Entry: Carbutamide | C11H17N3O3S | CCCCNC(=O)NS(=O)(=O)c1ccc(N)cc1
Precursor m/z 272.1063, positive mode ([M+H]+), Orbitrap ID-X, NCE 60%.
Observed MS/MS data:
low abundance (0-5%) | 156.0115 [C6H6NO2S+]
less abundant (5-30%) | 57.0698 [C4H9+]; 61.0105; 62.0183; 74.0962 [C4H12N+]; 79.0210; 80.0493 [C5H6N+]
abundant (30-100%) | 65.0384; 92.0493 [C6H6N+]; 108.0443; 110.0599
